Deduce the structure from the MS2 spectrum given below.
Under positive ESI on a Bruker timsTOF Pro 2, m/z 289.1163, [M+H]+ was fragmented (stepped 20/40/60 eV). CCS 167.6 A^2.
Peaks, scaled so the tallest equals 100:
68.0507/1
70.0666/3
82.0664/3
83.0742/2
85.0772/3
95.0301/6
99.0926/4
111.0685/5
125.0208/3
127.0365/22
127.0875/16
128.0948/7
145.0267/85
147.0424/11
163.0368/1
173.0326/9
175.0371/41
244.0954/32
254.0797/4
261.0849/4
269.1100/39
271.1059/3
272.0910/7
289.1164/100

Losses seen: FH (hydrogen fluoride) to 269.1100. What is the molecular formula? C13H15F3N2O2. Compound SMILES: C(F)(F)(F)c1ccc(OCC(=O)N2CCC(N)C2)cc1. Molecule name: 1-[(3R)-3-aminopyrrolidin-1-yl]-2-[4-(trifluoromethyl)phenoxy]ethan-1-one.
